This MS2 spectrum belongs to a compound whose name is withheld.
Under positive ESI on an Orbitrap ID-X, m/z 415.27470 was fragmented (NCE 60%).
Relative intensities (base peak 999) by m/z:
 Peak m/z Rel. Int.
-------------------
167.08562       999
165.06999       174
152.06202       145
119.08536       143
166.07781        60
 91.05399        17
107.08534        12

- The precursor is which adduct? [M+H]+
- What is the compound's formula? C28H34N2O
- In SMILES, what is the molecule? c1ccc(CCCN2CCN(CCOC(c3ccccc3)c3ccccc3)CC2)cc1
